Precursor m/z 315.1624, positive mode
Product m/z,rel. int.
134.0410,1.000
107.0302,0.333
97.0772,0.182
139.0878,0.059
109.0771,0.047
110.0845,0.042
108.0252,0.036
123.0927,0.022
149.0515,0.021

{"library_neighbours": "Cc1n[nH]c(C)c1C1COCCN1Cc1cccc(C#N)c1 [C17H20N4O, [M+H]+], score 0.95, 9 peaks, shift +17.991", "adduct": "[M+H]+", "formula": "C17H19FN4O", "fragments": "139.0878 C7H11N2O+, 134.0410 C8H5FN+, 110.0845 C6H10N2+, 107.0302 C7H4F+, 97.0772 C5H9N2+", "groups": "tertiary amine, nitrile, benzene ring, morpholine, pyrazole, aryl fluoride", "smiles": "Cc1n[nH]c(C)c1C1COCCN1Cc1ccc(C#N)cc1F", "instrument": "Bruker timsTOF Pro 2", "collision_energy": "60 eV", "ccs": "176.1"}
